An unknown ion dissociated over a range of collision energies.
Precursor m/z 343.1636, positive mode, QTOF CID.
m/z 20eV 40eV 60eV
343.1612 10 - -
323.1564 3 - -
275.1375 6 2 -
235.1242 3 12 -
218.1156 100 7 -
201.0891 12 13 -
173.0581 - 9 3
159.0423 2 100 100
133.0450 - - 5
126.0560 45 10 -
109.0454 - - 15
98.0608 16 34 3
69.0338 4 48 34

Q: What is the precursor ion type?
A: [M+H]+
Q: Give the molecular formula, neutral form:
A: C17H21F3N2O2
Q: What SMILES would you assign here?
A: CC(C)(CNC(=O)CNC(=O)C1CC1)c1cccc(C(F)(F)F)c1
